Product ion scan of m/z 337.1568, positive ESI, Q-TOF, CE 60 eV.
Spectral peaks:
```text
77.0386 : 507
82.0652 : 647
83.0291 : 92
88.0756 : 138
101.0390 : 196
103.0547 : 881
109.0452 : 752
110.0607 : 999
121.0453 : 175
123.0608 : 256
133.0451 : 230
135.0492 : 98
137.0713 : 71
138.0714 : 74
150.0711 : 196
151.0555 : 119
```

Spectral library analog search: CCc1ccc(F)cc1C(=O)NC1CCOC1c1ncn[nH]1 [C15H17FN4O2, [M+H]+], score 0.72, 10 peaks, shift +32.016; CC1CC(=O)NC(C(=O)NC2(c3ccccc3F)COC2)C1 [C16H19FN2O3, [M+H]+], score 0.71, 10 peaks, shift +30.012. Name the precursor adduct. [M+H]+. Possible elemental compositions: C19H25ClO3 (+0.9 ppm), C17H21FN2O4 (+2.9 ppm), C13H20N8OS (+4.3 ppm), C7H23Cl2FN10 (+8.0 ppm), C16H24F3O2P (+8.7 ppm); 52 CHNOPSFCl formulas within 10 ppm. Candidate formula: C17H21FN2O4. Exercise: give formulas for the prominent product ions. 150.0711 C9H9FN+, 133.0451 C9H6F+, 123.0608 C8H8F+, 109.0452 C7H6F+, 103.0547 C8H7+, 101.0390 C8H5+, 82.0652 C5H8N+, 77.0386 C6H5+. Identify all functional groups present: amide; lactam; methoxy; benzene ring; aryl fluoride. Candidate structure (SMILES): COCCN1CC(C(=O)NC2(c3ccccc3F)COC2)CC1=O. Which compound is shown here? N-[3-(2-fluorophenyl)oxetan-3-yl]-1-(2-methoxyethyl)-5-oxopyrrolidine-3-carboxamide.
